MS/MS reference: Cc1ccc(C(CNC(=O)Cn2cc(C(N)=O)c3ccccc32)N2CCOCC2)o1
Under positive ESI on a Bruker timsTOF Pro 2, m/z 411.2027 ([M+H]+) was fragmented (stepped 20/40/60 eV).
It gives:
[95.0500 | 19 "C6H7O+" / 107.0499 | 5 "C7H7O+" / 130.0656 | 70 "C9H8N+" / 173.0717 | 25 "C10H9N2O+" / 228.0775 | 16 "C12H10N3O2+" / 281.1296 | 16 "C17H17N2O2+" / 307.1088 | 19 "C18H15N2O3+" / 324.1352 | 100 "C18H18N3O3+"]
CCS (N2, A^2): 191.4
